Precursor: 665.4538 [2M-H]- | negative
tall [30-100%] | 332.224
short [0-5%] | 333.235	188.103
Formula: C20H31NO3
Instrument: Bruker timsTOF Pro 2
Collision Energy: 40 eV
Ccs: 268.5
